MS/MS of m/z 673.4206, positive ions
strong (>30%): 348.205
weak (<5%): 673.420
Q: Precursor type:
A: [2M+Na]+
Q: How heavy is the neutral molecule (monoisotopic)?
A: 325.2154
Q: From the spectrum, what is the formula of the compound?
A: C20H27N3O
Q: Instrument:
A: Bruker timsTOF Pro 2
Q: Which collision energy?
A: 20 eV
Q: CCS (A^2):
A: 256.7
